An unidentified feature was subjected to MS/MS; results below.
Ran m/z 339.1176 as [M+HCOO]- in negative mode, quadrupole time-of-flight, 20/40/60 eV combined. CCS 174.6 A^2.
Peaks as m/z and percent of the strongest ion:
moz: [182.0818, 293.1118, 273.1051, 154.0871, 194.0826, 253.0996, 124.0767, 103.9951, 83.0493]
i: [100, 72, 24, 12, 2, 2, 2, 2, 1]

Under [M+HCOO]-, neutral M equals 339.1176 - 44.9982 = 294.1194 Da.
formula_candidates=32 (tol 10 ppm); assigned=C12H17F3N2O3; error=+0.9 ppm; rdbe=4
Which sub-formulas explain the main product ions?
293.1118 C12H16F3N2O3-, loss of formic acid from the adduct (CH2O2)
273.1051 C12H15F2N2O3-, loss of CH3FO2
182.0818 C9H12NO3-, loss of C4H6F3NO2
154.0871 C8H12NO2-, loss of C5H6F3NO3
Annotated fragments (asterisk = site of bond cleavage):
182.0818 *C(=O)CC(*)C(=O)NC1CCCOC1
Formula C12H17F3N2O3 - structure O=C(NC1CCCOC1)C1CC(=O)N(CC(F)(F)F)C1.
Why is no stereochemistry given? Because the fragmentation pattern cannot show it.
